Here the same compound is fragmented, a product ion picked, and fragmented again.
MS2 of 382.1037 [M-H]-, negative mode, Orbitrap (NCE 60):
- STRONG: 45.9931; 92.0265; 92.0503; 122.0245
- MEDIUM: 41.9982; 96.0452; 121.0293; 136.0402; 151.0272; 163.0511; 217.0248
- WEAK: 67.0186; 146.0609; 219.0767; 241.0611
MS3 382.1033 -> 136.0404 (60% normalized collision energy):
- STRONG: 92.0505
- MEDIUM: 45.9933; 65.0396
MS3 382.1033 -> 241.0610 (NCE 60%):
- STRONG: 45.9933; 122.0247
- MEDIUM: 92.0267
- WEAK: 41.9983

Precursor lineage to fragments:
C19H16N3O6- -(C12H10N2O4)-> C7H6NO2-
C19H16N3O6- -(C6H7NO3)-> C13H9N2O3-
1. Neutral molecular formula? C19H17N3O6
2. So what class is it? Benzoic acids and derivatives
3. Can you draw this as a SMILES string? O=C(O)c1ccccc1NC(=O)C1CCCN1C(=O)c1ccc([N+](=O)[O-])cc1
